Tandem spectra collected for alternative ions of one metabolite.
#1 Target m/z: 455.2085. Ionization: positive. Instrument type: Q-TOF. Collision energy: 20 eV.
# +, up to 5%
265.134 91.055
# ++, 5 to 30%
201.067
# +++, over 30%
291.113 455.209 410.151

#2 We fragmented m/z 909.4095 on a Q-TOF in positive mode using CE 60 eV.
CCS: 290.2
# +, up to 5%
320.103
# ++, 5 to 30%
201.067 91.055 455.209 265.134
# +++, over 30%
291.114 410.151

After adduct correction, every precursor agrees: 454.2012 from 455.2085 as [M+H]+; 454.2011 from 909.4095 as [2M+H]+.
From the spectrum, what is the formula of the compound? C27H26N4O3
Assign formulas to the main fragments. from the [M+H]+ precursor, 410.151 C25H20N3O3+; 291.113 C18H15N2O2+; 265.134 C17H17N2O+; 201.067 C11H9N2O2+; 91.055 C7H7+
Inferred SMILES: COc1cccc(-c2nn(Cc3ccccc3)cc2C(=O)Nc2cccc(C(=O)NCC)c2)c1
